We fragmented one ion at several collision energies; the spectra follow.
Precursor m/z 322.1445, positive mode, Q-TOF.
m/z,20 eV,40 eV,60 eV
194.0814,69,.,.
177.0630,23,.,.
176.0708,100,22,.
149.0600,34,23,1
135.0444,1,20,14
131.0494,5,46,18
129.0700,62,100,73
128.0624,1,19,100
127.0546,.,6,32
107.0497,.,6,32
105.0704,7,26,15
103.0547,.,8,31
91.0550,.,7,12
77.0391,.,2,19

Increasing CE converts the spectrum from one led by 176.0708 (C10H10NO2+) to one led by 128.0624 (C10H8+).
- By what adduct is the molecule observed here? [M+H]+
- What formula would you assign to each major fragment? 194.0814 C10H12NO3+, 176.0708 C10H10NO2+, 149.0600 C9H9O2+, 135.0444 C8H7O2+, 131.0494 C9H7O+, 129.0700 C10H9+, 128.0624 C10H8+, 127.0546 C10H7+
- Anyone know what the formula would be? C20H19NO3
- Output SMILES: O=C(O)c1ccc(CCC(=O)N2C3CCC2c2ccccc23)cc1
- What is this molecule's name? 4-(3-{11-azatricyclo[6.2.1.0,2,7]undeca-2,4,6-trien-11-yl}-3-oxopropyl)benzoic acid
